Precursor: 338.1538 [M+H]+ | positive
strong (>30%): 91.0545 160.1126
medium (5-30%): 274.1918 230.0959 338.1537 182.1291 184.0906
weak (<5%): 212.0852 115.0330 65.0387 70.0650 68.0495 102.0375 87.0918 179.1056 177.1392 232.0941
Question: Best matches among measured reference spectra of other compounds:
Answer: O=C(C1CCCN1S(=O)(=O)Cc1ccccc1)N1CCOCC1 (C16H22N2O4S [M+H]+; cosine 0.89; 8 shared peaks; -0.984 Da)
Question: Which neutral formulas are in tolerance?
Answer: C16H23N3O3S (+1.5 ppm), C13H24FN3O4S (-1.9 ppm), C19H19F4N (+3.4 ppm), C17H16FN7 (+4.2 ppm); 48 CHNOPSFCl formulas within 10 ppm
Question: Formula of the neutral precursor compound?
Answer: C16H23N3O3S
Question: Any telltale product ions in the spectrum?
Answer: 91.0545 = benzyl/tropylium
Question: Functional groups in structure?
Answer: amide, secondary amine, sulfonamide, benzene ring, piperazine, pyrrolidine
Question: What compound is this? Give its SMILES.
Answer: O=C(C1CCCN1S(=O)(=O)Cc1ccccc1)N1CCNCC1
Question: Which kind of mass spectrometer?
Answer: Bruker timsTOF Pro 2
Question: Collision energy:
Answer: 20/40/60 eV combined
Question: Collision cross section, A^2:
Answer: 173.1
